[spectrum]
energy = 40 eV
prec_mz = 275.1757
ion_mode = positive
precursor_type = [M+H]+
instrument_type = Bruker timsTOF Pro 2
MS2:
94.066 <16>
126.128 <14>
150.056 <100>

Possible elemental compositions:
C16H22N2O2 (+1.1 ppm), C13H23FN2O3 (-3.1 ppm), C11H23ClN6 (+4.2 ppm), C9H19FN8O (+6.7 ppm); 9 CHNOPSFCl formulas within 10 ppm
What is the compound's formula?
C16H22N2O2
Structure, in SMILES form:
C1CCC2CN(C(=O)c3c(C)cc(C)[nH]c3=O)CC2C1
Proper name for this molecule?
4,6-dimethyl-3-(octahydro-1H-isoindole-2-carbonyl)-1,2-dihydropyridin-2-one
